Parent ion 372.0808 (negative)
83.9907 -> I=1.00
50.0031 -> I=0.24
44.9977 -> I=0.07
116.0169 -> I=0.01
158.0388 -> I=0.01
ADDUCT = [M+HCOO]-
CANDIDATE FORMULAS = C11H16ClF6NO (+0.4 ppm), C12H17N5O2S2 (+0.7 ppm), C11H13N5O7 (+3.4 ppm), C12H12ClF2N7 (+4.6 ppm); 37 CHNOPSFCl formulas within 5 ppm
FORMULA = C12H17N5O2S2
RDBE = 7
GROUPS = amide, methoxy
SMILES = COCCc1nsc(NC(C)CNC(=O)c2ccsn2)n1
INSTRUMENT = Orbitrap ID-X
COLLISION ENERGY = 60% (normalized)
